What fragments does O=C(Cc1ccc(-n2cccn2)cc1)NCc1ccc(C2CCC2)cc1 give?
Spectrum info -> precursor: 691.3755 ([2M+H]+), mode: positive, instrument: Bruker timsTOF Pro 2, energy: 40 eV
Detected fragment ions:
346.1915,999 = C22H24N3O+
145.1014,255 = C11H13+
185.0705,50 = C11H9N2O+
214.0986,43 = C12H12N3O+
Collision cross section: 262.3
